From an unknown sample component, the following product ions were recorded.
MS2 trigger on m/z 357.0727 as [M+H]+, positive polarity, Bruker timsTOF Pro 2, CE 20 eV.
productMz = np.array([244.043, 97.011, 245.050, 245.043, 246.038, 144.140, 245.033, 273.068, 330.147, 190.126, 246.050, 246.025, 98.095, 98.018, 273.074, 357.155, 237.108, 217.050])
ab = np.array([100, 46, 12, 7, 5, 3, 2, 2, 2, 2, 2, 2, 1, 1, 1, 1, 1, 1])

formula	C18H16N2O2S2
smiles	O=C(NCc1cccs1)c1cccc(C(=O)NCc2cccs2)c1
name	N1,N3-bis[(thiophen-2-yl)methyl]benzene-1,3-dicarboxamide
